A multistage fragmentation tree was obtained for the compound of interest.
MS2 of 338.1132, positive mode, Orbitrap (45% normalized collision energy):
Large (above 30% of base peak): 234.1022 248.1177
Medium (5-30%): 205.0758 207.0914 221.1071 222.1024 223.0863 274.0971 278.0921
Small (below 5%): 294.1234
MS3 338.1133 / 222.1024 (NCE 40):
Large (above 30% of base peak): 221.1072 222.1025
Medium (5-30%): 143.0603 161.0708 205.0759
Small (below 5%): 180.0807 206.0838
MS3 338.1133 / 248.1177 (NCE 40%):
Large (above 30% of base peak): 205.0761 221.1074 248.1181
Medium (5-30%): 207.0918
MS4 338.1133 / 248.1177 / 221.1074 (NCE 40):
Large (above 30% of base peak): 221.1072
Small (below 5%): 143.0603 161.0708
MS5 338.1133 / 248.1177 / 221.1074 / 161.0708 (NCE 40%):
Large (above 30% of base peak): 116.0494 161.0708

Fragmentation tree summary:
C18H16N3O4+, minus C4H4O4 gives C14H12N3+
C18H16N3O4+, minus C2H2O4 gives C16H14N3+, minus CHN gives C15H13N2+
Ion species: [M+H]+
Top-ranked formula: C18H15N3O4
Structure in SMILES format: O=C(O)CC(Nc1nc(-c2ccccc2)nc2ccccc12)C(=O)O
